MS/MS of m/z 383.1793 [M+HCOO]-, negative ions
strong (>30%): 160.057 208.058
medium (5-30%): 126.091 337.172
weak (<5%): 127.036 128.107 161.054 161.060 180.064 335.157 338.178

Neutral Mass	338.1806
Candidate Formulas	C18H24F2N2O2 (+1.5 ppm), C15H25F3N2O3 (-1.9 ppm), C13H25ClF2N6 (+4.0 ppm); 35 CHNOPSFCl formulas within 10 ppm
Formula	C18H24F2N2O2
Name	N-[(1R)-5,7-difluoro-1,2,3,4-tetrahydronaphthalen-1-yl]-3-(hydroxymethyl)-5-methylpiperidine-1-carboxamide
Smiles	c1(F)cc(F)c2c(c1)C(NC(=O)N1CC(C)CC(CO)C1)CCC2
Instrument	Bruker timsTOF Pro 2
Collision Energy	40 eV
Ccs	189.0
